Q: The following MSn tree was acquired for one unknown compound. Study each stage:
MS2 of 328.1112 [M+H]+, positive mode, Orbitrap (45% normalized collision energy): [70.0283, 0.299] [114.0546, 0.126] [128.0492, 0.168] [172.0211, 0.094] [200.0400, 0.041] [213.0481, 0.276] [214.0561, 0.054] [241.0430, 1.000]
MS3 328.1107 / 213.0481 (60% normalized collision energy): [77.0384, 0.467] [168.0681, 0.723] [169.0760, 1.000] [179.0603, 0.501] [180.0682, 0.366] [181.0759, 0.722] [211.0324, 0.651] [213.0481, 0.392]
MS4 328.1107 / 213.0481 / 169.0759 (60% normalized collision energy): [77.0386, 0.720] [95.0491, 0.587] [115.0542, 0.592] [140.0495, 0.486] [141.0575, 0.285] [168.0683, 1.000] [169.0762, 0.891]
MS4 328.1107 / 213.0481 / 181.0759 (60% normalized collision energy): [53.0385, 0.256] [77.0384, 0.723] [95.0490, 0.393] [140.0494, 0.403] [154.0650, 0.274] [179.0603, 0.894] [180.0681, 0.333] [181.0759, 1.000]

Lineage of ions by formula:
C17H18N3O2S+, minus C5H9NO2 gives C12H9N2S+, minus CS gives C11H9N2+
C17H18N3O2S+, minus C5H9NO2 gives C12H9N2S+, minus S gives C12H9N2+
Proposed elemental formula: C17H17N3O2S. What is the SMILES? c1(-n2nc(C)c3cc(C(=O)N4CCOCC4)sc32)ccccc1.
